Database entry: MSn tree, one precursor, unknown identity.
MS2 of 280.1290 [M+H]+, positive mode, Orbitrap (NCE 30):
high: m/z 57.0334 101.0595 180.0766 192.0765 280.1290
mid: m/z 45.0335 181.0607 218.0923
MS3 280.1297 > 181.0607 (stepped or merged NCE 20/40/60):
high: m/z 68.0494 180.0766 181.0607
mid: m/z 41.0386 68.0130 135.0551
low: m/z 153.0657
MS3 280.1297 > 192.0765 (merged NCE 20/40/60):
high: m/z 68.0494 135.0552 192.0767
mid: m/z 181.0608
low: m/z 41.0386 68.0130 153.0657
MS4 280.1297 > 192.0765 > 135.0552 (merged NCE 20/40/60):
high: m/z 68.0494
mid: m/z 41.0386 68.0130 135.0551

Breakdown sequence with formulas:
C13H18N3O4+ -(C4H8O2)-> C9H10N3O2+ -(C2H3NO)-> C7H7N2O+
Formula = C13H17N3O4
Smiles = O=C(NCC1COCCO1)c1cc(=O)[nH]c(C2CC2)n1
